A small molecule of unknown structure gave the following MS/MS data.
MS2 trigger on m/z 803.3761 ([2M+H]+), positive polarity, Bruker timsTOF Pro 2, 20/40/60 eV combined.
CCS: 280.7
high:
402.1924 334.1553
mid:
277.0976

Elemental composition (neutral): C23H23N5O2
Any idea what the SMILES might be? C(CCNC(=O)c1cn(-c2ccccc2)nc1-c1ccc(OC)cc1)n1ccnc1
